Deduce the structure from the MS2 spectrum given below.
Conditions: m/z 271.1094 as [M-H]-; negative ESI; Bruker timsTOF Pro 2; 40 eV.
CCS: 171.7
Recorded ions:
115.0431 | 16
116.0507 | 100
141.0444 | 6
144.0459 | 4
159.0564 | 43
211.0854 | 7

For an [M-H]- ion, the uncharged species has mass 271.1094 + 1.0073 = 272.1167 Da.
Elemental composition C15H16N2O3 (+2.1 ppm, RDBE 9), picked from 27 formulas within 10 ppm.
Main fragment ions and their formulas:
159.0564 C9H7N2O-, loss of C6H8O2
144.0459 C9H6NO-, loss of C6H9NO2
141.0444 C9H5N2-, loss of C6H10O3
116.0507 C8H6N-, loss of C7H9NO3
115.0431 C8H5N-, loss of C7H10NO3
The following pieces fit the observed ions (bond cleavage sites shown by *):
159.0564 *NC(=O)c1ccc(CC#N)cc1
144.0459 *C(=O)c1ccc(CC#N)cc1
116.0507 *c1ccc(CC#N)cc1
115.0431 *c1ccc(CC#N)cc1
Structure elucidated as C1(C(CC(=O)O)NC(=O)c2ccc(CC#N)cc2)CC1; its formula is C15H16N2O3.
